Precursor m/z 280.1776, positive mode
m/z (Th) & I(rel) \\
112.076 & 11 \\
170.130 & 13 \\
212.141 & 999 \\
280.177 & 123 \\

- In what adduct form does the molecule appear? [M+H]+
- What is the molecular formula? C13H21N5O2
- Best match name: 4-acetyl-N-[1-(1H-imidazol-1-yl)propan-2-yl]piperazine-1-carboxamide
- Proposed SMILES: C(C(C)NC(=O)N1CCN(C(C)=O)CC1)n1ccnc1
- Instrument: Bruker timsTOF Pro 2
- Energy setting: 20 eV
- Collision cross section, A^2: 155.4
